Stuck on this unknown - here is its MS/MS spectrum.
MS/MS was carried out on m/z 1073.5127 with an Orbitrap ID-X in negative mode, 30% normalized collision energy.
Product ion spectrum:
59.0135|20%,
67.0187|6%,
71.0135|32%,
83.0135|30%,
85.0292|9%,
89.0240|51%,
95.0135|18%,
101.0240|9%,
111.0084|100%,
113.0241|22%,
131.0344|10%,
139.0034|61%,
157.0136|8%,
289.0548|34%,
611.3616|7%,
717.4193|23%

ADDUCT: [M-H]-
PRECURSOR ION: C52H81O23-
FORMULA: C52H82O23
GROUPS: carboxylic acid; ester; alcohol; glycoside
SMILES: CC1(C)CCC2(C(=O)OC3OC(CO)C(O)C(O)C3O)C(O)CC3(C)C(=CCC4C5(C)CCC(OC6OC(C(=O)O)C(OC7OCC(O)C(O)C7O)C(OC7OCC(O)(CO)C7O)C6O)C(C)(C)C5CCC43C)C2C1
